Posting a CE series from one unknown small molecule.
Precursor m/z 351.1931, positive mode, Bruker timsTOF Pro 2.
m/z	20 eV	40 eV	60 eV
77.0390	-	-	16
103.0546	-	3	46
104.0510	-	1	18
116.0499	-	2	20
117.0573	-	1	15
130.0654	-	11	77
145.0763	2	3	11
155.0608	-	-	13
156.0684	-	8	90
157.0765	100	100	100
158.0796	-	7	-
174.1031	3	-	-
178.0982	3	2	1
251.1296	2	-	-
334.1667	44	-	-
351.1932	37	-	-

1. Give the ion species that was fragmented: [M+H]+
2. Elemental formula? C19H22N6O
3. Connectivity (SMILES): Cn1nccc1C1NC(=O)CCC1NCc1nccn1-c1ccccc1
